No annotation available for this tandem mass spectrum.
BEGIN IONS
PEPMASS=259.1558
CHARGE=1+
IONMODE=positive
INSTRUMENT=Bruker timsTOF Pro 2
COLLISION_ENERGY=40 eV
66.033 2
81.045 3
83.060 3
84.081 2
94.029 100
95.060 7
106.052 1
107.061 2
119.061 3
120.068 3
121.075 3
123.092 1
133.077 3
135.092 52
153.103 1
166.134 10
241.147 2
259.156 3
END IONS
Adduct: [M+H]+
Formula: C14H18N4O
Smiles: CN(CC1CCc2nccn2C1)C(=O)c1cc[nH]c1
